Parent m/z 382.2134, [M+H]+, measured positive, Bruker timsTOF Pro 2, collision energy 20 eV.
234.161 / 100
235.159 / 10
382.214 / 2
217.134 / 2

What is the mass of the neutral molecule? 381.2052. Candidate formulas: C17H30F3N3OS (-0.1 ppm), C16H33Cl2N5O (-0.2 ppm), C22H27N3O3 (+2.3 ppm), C22H27F4N (-4.8 ppm), C20H26F3N3O (+8.7 ppm); 51 CHNOPSFCl formulas within 10 ppm. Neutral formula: C22H27N3O3. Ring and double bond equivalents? 11. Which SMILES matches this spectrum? CN1CCN(Cc2cccc(C(=O)NC(C)(C(=O)O)c3ccccc3)c2)CC1. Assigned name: 2-({3-[(4-methylpiperazin-1-yl)methyl]phenyl}formamido)-2-phenylpropanoic acid.
